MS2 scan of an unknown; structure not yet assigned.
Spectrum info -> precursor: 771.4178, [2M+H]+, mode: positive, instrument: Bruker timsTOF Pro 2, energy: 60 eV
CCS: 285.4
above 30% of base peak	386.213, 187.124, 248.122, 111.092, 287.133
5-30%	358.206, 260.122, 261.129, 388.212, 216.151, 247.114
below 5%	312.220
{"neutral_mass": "385.2049", "precursor_ion": "C38H55N14S2+", "fragments": "386.213 C19H28N7S+; 260.122 C14H18N3S+; 248.122 C13H18N3S+; 216.151 C13H18N3+", "formula": "C19H27N7S", "rdbe": "10", "groups": "thioether, benzene ring", "smiles": "n1(C)c(SCc2nnnn2CCCC)nnc1-c1ccc(C(C)(C)C)cc1"}
